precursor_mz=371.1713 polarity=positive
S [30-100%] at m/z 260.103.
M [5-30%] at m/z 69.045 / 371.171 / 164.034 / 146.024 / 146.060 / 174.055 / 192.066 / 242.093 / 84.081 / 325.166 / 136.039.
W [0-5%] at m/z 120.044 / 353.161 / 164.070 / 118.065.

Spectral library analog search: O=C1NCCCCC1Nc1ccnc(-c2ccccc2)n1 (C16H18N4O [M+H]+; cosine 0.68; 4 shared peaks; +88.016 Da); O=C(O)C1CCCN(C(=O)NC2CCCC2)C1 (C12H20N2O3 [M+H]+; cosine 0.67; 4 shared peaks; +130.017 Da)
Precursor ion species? [M+H]+
Formulas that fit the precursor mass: C19H22N4O4 (-0.2 ppm), C20H23FN4S (+3.5 ppm), C20H18N8 (-3.8 ppm); 38 CHNOPSFCl formulas within 5 ppm
From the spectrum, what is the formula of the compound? C19H22N4O4
Neutral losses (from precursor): CH2O2 (formic acid (or H2O + CO)) to 325.166
SMILES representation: c1(C(=O)N2CCCCC2C(=O)O)cccc(NC(=O)CCn2ccnc2)c1
Instrument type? Orbitrap ID-X
Energy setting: NCE 20/30/60 merged
